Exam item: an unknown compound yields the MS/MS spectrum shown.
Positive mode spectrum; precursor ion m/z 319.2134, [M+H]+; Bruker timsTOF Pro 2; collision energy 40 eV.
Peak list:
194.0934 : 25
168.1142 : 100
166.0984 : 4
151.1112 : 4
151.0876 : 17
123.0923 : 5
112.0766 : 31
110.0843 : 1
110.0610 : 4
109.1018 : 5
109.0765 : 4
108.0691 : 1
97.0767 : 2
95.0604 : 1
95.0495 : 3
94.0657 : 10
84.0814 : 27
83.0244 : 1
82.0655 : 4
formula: C17H26N4O2
groups: urea, piperidine
smiles: C(NC(=O)N1CCC(c2nc(C)no2)CC1)C12CCC(CC1)C2
